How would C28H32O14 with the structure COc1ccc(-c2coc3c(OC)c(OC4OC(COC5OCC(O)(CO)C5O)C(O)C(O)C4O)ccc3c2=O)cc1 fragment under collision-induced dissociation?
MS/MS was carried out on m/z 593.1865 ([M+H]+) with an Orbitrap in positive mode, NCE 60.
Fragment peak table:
HIGH (>30%):
284.068 [C16H12O5+], 299.092 [C17H15O5+]
MID (5-30%):
239.070 [C15H11O3+]
LOW (<5%):
243.102, 256.073 [C15H12O4+]
